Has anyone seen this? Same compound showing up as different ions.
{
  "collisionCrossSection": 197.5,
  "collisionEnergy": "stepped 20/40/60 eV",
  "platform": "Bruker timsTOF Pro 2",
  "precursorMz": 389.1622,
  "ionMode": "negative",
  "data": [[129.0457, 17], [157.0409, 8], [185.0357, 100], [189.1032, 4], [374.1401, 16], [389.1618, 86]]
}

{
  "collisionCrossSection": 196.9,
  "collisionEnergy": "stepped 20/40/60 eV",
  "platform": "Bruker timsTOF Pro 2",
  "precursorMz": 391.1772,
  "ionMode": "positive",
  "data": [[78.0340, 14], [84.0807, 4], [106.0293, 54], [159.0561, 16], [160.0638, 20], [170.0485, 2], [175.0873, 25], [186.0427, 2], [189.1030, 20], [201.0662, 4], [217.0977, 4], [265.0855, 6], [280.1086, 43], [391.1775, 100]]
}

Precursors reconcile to 390.1695 from 389.1622 as [M-H]-, 390.1699 from 391.1772 as [M+H]+.
Neutral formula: C22H22N4O3. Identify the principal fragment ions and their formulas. from the [M+H]+ precursor, 280.1086 C16H14N3O2+, 189.1030 C11H13N2O+, 175.0873 C10H11N2O+, 160.0638 C9H8N2O+, 106.0293 C6H4NO+. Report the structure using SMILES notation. COc1ccc(NC(=O)C2CCCCN2C(=O)c2cccnc2)c2cccnc12.
